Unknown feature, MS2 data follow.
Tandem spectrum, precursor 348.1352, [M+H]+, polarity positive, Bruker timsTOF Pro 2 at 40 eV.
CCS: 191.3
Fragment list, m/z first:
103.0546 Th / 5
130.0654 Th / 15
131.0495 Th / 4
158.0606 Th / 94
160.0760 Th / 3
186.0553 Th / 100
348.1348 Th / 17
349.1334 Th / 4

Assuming [M+H]+, subtracting the adduct gives 348.1352 - 1.0073 = 347.1279 Da for the neutral.
Only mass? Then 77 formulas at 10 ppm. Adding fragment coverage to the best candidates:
C17H18FN3O4 -0.6 ppm, 98%
C18H22NO4P -2.1 ppm, 98%
C19H22ClNO3 -2.6 ppm, 98%
C20H17N3O3 +2.7 ppm, 98%
Candidate C20H17N3O3 preferred (+2.7 ppm, RDBE 14); candidates such as C17H18FN3O4 achieve the same coverage only with more heteroatom kinds.
Peak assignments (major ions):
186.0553 C11H8NO2+, loss of C9H10N2O
158.0606 C10H8NO+, loss of C10H10N2O2
131.0495 C9H7O+, loss of C11H11N3O2
130.0654 C9H8N+, loss of C11H10N2O3
103.0546 C8H7+, loss of C12H11N3O3
Proposed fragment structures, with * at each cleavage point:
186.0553 *C(=O)c1ccc(-c2ccco2)nc1C
158.0606 *c1ccc(-c2ccco2)nc1C
Answer: C20H17N3O3, Cc1nc(-c2ccco2)ccc1C(=O)Nc1ccc2c(c1)CCC(=O)N2
Some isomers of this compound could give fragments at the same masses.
